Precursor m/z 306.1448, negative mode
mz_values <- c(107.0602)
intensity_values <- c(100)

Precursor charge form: [M-H]-
Formulas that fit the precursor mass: C10H21F4N3O3 (+0.6 ppm), C15H24ClF2NO (+2.0 ppm), C15H21N3O4 (-3.7 ppm), C15H27ClFNS (-5.2 ppm), C12H22FN3O5 (-7.4 ppm); 22 CHNOPSFCl formulas within 10 ppm
Neutral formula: C15H21N3O4
Label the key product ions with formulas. 107.0602 C6H7N2-
List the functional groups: carboxylic acid; amide; pyrimidine
Putative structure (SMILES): Cc1ncc(C(=O)N(CCC(=O)O)CC2CCCO2)c(C)n1
Instrument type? Bruker timsTOF Pro 2
Energy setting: 60 eV
CCS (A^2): 184.7
